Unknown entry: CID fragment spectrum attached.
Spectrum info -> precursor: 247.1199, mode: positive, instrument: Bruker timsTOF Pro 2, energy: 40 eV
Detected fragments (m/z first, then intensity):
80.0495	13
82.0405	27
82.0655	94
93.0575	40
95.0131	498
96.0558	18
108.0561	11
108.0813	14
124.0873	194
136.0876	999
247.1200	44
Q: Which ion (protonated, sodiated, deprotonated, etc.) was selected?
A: [M+H]+
Q: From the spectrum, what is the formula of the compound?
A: C12H14N4O2
Q: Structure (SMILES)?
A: O=C(NCc1nnc2n1CCCC2)c1ccco1
